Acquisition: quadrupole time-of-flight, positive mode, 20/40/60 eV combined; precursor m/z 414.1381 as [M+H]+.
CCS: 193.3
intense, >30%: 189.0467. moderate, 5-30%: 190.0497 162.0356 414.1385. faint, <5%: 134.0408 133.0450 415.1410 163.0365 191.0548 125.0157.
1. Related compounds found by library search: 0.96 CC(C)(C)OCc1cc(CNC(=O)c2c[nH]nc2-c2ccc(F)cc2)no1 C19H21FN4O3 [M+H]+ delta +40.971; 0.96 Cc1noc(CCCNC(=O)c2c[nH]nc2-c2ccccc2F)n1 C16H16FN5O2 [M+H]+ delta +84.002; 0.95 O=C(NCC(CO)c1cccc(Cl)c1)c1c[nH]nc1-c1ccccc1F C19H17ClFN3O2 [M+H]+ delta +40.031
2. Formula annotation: C22H21ClFN3O2
3. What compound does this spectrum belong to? N-{[4-(4-chlorophenyl)oxan-4-yl]methyl}-3-(2-fluorophenyl)-1H-pyrazole-4-carboxamide
4. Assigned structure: C1CC(CNC(=O)c2c[nH]nc2-c2ccccc2F)(c2ccc(Cl)cc2)CCO1
